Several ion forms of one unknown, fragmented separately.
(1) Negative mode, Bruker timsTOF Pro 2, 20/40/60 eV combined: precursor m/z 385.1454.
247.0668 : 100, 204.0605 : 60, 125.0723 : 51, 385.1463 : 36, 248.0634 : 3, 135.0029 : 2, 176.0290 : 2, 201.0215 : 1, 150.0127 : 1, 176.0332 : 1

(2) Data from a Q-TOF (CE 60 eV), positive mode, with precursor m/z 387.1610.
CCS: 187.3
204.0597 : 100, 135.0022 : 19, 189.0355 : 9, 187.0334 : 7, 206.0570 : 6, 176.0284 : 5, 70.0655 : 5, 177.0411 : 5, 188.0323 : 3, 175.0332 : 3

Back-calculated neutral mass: 386.1527 from 385.1454 as [M-H]-; 386.1537 from 387.1610 as [M+H]+.
Formula:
C18H22N6O2S
Fragment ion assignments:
from the [M+H]+ precursor, 204.0597 C10H10N3S+, 187.0334 C10H7N2S+, 176.0284 C8H6N3S+, 135.0022 C6H3N2S+, 70.0655 C4H8N+
Which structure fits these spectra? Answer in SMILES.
CC(C)c1noc(CCNC(=O)C2CCCN2c2ncnc3sccc23)n1
